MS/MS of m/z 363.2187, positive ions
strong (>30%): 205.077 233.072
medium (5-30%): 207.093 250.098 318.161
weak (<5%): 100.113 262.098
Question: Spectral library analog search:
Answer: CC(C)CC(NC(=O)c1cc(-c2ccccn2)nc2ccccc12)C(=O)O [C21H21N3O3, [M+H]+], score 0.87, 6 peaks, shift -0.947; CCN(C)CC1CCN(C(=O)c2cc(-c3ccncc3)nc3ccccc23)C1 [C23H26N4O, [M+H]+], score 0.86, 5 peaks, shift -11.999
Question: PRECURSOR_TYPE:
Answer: [M+H]+
Question: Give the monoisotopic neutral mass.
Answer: 362.2107
Question: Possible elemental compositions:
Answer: C19H27FN4O2 (-1.1 ppm), C22H26N4O (+2.1 ppm), C14H27F5N4O (+2.5 ppm), C15H23FN10 (+6.4 ppm), C11H26N10O4 (-6.7 ppm); 36 CHNOPSFCl formulas within 10 ppm
Question: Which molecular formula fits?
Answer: C22H26N4O
Question: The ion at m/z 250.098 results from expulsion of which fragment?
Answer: C7H15N
Question: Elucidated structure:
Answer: CC(C)C(CNC(=O)c1cc(-c2ccncc2)nc2ccccc12)N(C)C
Question: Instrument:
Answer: Bruker timsTOF Pro 2
Question: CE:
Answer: 40 eV
Question: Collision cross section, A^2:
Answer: 199.8
